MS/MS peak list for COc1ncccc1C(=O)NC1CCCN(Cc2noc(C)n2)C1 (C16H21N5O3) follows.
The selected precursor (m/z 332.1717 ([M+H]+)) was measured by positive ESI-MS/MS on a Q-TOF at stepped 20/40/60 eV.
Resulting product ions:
78.035;0.07 <C5H4N+>,80.051;0.05 <C5H6N+>,81.058;0.02 <C5H7N+>,94.066;0.03 <C6H8N+>,96.081;0.66 <C6H10N+>,136.040;0.37 <C7H6NO2+>,138.103;0.05 <C7H12N3+>,180.114;0.10 <C9H14N3O+>,219.114;0.03 <C12H15N2O2+>,248.140;1.00 <C13H18N3O2+>,332.173;0.44 <C16H22N5O3+>
